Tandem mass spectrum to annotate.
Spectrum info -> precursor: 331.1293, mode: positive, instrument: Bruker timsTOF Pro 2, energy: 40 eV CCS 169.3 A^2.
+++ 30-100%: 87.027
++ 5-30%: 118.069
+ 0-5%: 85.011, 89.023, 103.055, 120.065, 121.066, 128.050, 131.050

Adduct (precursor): [M+H]+. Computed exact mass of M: 330.1214. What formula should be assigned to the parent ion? C15H21F2N2O2S+. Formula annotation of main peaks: 118.069 C5H12NS+, 87.027 C4H7S+, 85.011 C4H5S+. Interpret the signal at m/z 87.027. C4H7S+. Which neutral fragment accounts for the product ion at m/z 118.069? C10H9F2NO2. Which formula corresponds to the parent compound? C15H20F2N2O2S. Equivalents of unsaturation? 6. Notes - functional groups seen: urea; thioether; benzene ring. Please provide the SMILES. c1ccc(CCNC(=O)N(C)C2CCSC2)c(OC(F)F)c1.
